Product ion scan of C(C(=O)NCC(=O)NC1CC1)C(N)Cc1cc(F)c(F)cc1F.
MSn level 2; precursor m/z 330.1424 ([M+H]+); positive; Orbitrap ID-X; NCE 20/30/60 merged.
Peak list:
x:58.0648 rel:100 | x:174.0523 rel:81 | x:115.0862 rel:38 | x:154.0457 rel:35 | x:127.0349 rel:33 | x:157.0967 rel:24 | x:100.0389 rel:13 | x:330.1419 rel:11 | x:273.0840 rel:3 | x:41.0384 rel:3
